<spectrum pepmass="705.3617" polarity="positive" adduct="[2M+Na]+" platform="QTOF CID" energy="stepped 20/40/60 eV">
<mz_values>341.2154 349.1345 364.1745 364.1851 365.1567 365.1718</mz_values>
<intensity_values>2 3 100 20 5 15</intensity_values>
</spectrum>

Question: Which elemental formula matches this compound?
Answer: C18H23N5O2
